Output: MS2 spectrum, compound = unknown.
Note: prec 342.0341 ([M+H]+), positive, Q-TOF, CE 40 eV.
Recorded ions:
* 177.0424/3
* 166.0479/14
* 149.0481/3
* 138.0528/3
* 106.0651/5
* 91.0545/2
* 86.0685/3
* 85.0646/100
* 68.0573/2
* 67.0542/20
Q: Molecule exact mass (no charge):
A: 341.0263
Q: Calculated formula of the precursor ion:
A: C14H17BrNO4+
Q: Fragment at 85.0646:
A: C5H9O+
Q: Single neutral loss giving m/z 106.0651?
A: C7H9BrO4
Q: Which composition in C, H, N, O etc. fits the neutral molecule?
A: C14H16BrNO4
Q: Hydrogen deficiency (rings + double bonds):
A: 7
Q: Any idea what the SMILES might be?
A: Cc1c(NC(=O)C2CCCCO2)cc(Br)cc1C(=O)O
